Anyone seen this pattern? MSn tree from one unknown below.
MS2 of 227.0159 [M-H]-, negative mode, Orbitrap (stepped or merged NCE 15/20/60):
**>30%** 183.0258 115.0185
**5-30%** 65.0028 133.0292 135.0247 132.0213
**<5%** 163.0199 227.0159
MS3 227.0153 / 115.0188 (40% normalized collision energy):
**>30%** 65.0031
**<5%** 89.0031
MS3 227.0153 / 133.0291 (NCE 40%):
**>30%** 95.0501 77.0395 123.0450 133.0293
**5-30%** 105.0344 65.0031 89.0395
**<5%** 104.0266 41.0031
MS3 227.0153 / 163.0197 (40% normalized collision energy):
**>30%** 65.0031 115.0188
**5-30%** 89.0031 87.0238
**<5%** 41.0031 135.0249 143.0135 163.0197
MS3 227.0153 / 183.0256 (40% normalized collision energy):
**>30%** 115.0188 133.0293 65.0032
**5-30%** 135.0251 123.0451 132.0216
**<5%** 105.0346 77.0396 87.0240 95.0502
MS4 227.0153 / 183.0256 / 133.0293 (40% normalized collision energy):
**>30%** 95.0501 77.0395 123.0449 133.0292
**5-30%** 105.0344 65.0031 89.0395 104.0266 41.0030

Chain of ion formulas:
C10H5F2O4-, minus C2H2F2O3 gives C8H3O-
C10H5F2O4-, minus C2F2O2 gives C8H5O2-
C10H5F2O4-, minus CHFO2 gives C9H4FO2-
C10H5F2O4-, minus CO2 gives C9H5F2O2-, minus CF2 gives C8H5O2-
Elemental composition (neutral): C10H6F2O4
Structure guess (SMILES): O=C(O)c1cc2ccc(OC(F)F)cc2o1
